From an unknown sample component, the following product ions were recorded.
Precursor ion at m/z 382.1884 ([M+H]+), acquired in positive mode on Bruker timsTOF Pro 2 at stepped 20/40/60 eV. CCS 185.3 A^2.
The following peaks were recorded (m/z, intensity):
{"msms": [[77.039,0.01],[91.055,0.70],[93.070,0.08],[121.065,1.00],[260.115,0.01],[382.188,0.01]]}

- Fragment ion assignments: 121.065 C8H9O+, 93.070 C7H9+, 91.055 C7H7+
- Any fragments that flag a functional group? 91.055 = benzyl/tropylium
- Which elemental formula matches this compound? C20H23N5O3
- How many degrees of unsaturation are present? 12
- Report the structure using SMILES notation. COc1ccccc1CN(CC1CCCO1)C(=O)c1ccnc2c1nnn2C
